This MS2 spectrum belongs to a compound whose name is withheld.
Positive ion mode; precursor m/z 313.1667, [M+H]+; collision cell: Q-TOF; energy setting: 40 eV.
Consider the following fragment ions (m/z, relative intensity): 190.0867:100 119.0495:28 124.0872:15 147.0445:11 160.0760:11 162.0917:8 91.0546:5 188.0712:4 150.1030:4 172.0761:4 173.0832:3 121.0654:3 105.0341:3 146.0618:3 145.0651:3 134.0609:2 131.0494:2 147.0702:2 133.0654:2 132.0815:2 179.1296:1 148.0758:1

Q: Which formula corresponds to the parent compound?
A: C17H20N4O2
Q: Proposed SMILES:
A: Cc1cc(NCCN2Cc3ccccc3OCC2=O)nc(C)n1
Q: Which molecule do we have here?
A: 4-{2-[(2,6-dimethylpyrimidin-4-yl)amino]ethyl}-2,3,4,5-tetrahydro-1,4-benzoxazepin-3-one
